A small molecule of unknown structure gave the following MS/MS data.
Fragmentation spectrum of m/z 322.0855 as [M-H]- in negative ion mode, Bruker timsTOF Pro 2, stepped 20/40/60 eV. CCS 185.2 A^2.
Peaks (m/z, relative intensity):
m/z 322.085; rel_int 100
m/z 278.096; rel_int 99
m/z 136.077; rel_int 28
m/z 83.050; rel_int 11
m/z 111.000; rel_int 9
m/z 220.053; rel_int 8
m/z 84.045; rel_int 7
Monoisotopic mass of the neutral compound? 323.0924. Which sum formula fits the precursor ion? C16H17ClNO4-. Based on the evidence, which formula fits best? C16H18ClNO4. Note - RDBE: 8. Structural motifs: carboxylic acid; amide; benzene ring; aryl chloride. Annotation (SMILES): O=C(O)C1CC1C(=O)NC1(c2ccc(Cl)cc2)CCOCC1. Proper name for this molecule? 2-{[4-(4-chlorophenyl)oxan-4-yl]carbamoyl}cyclopropane-1-carboxylic acid.
